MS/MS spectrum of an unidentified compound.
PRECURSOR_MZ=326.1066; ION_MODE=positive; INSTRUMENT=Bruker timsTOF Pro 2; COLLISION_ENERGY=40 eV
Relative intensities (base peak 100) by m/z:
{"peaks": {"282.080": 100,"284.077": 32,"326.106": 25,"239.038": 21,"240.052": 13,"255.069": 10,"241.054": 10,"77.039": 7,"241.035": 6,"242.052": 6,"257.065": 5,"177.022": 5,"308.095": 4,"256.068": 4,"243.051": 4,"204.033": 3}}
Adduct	[M+H]+
Neutral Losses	H2O (water) to 308.095; C4H9NO (morpholine) to 239.038
Formula	C18H16ClN3O
Smiles	Clc1ccc2nc(N3CCOCC3)nc(-c3ccccc3)c2c1
Name	6-chloro-2-(morpholin-4-yl)-4-phenylquinazoline
